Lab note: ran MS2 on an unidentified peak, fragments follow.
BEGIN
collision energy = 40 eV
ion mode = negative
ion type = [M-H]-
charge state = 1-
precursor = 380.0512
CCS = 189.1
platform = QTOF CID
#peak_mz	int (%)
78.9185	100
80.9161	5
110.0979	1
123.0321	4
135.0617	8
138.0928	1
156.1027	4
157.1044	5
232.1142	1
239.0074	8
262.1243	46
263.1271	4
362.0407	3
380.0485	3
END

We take [M-H]-, so the intact neutral weighs 380.0512 + 1.0073 = 381.0585 Da.
Elemental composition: C17H20BrNO4, +2.4 ppm, RDBE 8.
Identify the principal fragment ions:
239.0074 C11H12BrO-, loss of C6H7NO3
156.1027 C8H14NO2-, loss of C9H5BrO2
123.0321 C6H5NO2-, loss of C11H14BrO2
78.9185 Br-, loss of C17H19NO4; bromide
Fragment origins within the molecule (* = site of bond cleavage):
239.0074 *C1(c2ccc(Br)cc2)CCOCC1
123.0321 *CNC(=O)C1CC1C(*)=O
Everything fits O=C(O)C1CC1C(=O)NCC1(c2ccc(Br)cc2)CCOCC1, a C17H20BrNO4 molecule.
